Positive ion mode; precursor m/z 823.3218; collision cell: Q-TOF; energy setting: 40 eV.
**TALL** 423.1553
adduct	[2M+Na]+
formula	C22H20N6O2
